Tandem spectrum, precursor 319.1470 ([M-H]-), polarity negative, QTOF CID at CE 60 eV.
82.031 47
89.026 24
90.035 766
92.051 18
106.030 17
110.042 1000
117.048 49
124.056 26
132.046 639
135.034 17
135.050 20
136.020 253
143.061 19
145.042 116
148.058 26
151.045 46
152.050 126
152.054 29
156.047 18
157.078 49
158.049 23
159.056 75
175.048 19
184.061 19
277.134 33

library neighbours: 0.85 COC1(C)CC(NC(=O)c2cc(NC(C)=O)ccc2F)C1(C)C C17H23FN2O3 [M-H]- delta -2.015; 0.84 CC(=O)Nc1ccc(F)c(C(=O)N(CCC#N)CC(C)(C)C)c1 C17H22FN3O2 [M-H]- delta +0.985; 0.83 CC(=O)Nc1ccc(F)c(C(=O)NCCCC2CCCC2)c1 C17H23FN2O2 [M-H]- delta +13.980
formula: C17H21FN2O3
smiles: CC(=O)Nc1ccc(F)c(C(=O)N2CCOC3CCCCC32)c1
